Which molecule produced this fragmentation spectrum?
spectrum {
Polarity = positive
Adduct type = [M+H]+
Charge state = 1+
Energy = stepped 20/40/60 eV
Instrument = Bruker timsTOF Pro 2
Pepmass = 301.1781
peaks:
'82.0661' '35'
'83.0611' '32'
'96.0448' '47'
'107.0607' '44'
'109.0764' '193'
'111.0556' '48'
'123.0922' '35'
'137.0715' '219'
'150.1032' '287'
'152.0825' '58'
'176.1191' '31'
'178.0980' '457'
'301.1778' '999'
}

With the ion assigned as [M+H]+, the free molecule has mass 301.1781 - 1.0073 = 300.1708.
Even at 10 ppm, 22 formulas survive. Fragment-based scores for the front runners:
C12H21FN6O2 -0.6 ppm, 95%
C13H25N4O2P -2.3 ppm, 95%
C14H25ClN4O -2.9 ppm, 63%
C15H20N6O +3.2 ppm, 95%
C12H24N6OS -8.0 ppm, 95%
Tied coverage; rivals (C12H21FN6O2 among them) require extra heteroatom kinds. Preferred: C15H20N6O, +3.2 ppm, RDBE 9.
Assign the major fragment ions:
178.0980 C9H12N3O+, loss of C6H9N3
176.1191 C10H14N3+, loss of C5H7N3O
152.0825 C7H10N3O+, loss of C8H11N3
150.1032 C8H12N3+, loss of C7H9N3O
137.0715 C7H9N2O+, loss of C8H12N4
111.0556 C5H7N2O+, loss of C10H14N4
109.0764 C6H9N2+, loss of C9H12N4O
107.0607 C6H7N2+, loss of C9H14N4O
83.0611 C4H7N2+, loss of C11H14N4O
Structural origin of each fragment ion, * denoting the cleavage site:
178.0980 *CCN(CC*)c1cc(OC)ncn1
176.1191 *CCN(CC*)c1nc(C)ncc1C
111.0556 *c1cc(OC)ncn1
109.0764 *c1nc(C)ncc1C
Here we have 4-[4-(6-methoxypyrimidin-4-yl)piperazin-1-yl]-2,5-dimethylpyrimidine, C15H20N6O, whose SMILES is Cc1cnc(C)nc1N1CCN(c2cc(OC)ncn2)CC1.
